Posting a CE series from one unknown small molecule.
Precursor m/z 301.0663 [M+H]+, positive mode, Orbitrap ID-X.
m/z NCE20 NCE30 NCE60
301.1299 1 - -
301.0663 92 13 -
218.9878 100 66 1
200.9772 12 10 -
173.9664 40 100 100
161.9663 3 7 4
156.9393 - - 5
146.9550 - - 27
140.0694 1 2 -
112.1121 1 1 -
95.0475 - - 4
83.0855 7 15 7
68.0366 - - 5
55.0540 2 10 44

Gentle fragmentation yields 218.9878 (C5H8BrN4O+) as the main ion, while stronger fragmentation makes 173.9664 (C4H5BrN3+) the main ion.
Which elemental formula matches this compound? C11H17BrN4O
Deduced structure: C1(NC(=O)Cn2cc(Br)c(N)n2)CCCCC1
